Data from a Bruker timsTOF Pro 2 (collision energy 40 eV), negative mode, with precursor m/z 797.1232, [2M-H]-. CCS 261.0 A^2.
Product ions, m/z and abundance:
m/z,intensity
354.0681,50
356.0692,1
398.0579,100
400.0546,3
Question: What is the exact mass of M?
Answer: 399.0656
Question: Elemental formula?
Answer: C16H18ClN3O5S
